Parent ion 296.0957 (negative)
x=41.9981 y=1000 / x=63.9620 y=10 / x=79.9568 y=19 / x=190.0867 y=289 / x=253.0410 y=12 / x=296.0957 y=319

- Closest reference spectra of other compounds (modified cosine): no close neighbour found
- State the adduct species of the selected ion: [M-H]-
- What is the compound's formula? C14H19NO4S
- Major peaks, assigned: 190.0867 C11H12NO2-; 41.9981 CNO-
- Number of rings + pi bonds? 6
- Connectivity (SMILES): CC(C)S(=O)(=O)NC(=O)c1ccc2c(c1)C(C)(C)CO2
- Instrument: Orbitrap ID-X
- CE: 45% (normalized)
